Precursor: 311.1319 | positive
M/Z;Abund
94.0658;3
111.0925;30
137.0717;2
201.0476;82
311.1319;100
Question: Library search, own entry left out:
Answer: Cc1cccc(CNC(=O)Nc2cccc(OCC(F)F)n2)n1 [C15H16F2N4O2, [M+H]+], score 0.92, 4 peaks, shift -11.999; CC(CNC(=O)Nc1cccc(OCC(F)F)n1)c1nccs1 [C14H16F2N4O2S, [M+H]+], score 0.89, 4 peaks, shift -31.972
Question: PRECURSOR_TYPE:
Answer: [M+H]+
Question: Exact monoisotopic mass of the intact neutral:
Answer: 310.1241
Question: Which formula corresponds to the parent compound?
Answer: C14H16F2N4O2
Question: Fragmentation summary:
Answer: 201.0476 C8H7F2N2O2+, 111.0925 C6H11N2+
Question: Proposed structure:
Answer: N#CC1CCN(C(=O)Nc2cccc(OCC(F)F)n2)CC1
Question: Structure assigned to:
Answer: 4-cyano-N-[6-(2,2-difluoroethoxy)pyridin-2-yl]piperidine-1-carboxamide
Question: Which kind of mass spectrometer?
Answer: Bruker timsTOF Pro 2
Question: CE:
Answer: 20 eV
Question: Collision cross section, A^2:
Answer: 173.2
